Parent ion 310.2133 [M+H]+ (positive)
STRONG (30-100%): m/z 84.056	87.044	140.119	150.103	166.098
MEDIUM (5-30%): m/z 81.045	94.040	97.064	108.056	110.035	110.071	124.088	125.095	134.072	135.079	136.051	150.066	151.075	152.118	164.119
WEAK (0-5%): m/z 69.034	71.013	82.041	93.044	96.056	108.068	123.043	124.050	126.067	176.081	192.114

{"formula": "C16H27N3O3", "precursor_ion": "C16H28N3O3+", "smiles": "CC(C)(C)c1cc(NC(=O)C2COCCO2)n(C(C)(C)C)n1", "name": "N-(1,3-di-tert-butyl-1H-pyrazol-5-yl)-1,4-dioxane-2-carboxamide", "instrument": "Bruker timsTOF Pro 2", "collision_energy": "60 eV", "ccs": "179.7"}
